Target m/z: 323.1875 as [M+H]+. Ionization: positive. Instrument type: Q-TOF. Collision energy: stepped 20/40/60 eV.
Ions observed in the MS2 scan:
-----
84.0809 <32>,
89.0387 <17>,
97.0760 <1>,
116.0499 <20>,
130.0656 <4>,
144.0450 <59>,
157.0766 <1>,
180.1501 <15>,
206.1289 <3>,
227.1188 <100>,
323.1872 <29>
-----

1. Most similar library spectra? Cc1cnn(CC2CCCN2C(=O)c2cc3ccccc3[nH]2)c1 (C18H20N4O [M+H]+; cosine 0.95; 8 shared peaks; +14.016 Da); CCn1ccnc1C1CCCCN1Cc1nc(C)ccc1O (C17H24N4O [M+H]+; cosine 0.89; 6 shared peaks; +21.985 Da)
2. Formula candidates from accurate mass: C19H22N4O (+2.7 ppm), C18H27ClN2O (-3.0 ppm), C9H20F2N10O (+3.9 ppm); 24 CHNOPSFCl formulas within 10 ppm
3. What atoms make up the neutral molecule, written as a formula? C19H22N4O
4. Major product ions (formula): 227.1188 C14H15N2O+; 180.1501 C10H18N3+; 144.0450 C9H6NO+; 116.0499 C8H6N+; 84.0809 C5H10N+
5. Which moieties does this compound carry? amide, benzene ring, indole, pyrrolidine, pyrazole
6. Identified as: 2-{2-[(3,5-dimethyl-1H-pyrazol-1-yl)methyl]pyrrolidine-1-carbonyl}-1H-indole
7. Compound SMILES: Cc1cc(C)n(CC2CCCN2C(=O)c2cc3ccccc3[nH]2)n1
